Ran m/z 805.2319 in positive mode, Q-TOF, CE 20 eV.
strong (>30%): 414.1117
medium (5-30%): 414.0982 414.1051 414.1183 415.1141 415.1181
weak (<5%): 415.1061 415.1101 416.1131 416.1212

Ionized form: [2M+Na]+
Predicted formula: C18H21N3O5S
